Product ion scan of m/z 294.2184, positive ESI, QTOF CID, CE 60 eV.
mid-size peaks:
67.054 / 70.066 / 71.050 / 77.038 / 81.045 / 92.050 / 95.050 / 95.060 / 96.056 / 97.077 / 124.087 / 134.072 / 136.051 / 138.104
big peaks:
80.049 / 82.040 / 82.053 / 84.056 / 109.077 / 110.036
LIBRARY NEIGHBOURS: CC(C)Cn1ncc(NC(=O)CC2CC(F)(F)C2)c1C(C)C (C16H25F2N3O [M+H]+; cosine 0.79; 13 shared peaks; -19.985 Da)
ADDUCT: [M+H]+
FORMULA: C16H27N3O2
SMILES: CC(C)Cn1ncc(NC(=O)CCC2CCO2)c1C(C)C
